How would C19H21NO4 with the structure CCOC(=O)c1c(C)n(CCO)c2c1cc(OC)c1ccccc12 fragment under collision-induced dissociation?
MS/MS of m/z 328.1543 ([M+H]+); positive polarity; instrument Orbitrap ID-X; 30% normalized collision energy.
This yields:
strong (30-100%): [282.113 [C17H16NO3+]]
medium (5-30%): [238.123 [C16H16NO+], 255.125 [C16H17NO2+], 256.133 [C16H18NO2+]]
weak (0-5%): [211.099 [C14H13NO+], 223.099 [C15H13NO+], 224.107 [C15H14NO+], 238.087 [C15H12NO2+], 240.102 [C15H14NO2+], 283.121 [C17H17NO3+]]
